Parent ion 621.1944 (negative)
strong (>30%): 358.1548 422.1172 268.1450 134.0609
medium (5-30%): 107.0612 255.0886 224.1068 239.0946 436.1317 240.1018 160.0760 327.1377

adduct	[M+Cl]-
formula	C32H34N4O5S
precursor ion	C32H34ClN4O5S-
fragments	422.1172 C22H20N3O4S-, 268.1450 C16H18N3O-, 134.0609 C8H8NO-
smiles	COc1ccc(-c2cccc(C(=O)N(C)C)c2)cc1S(=O)(=O)Nc1cccc(NCCNC(=O)c2cccc(C)c2)c1
name	Orexin 2 Receptor Agonist
instrument	Orbitrap ID-X
collision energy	60% (normalized)
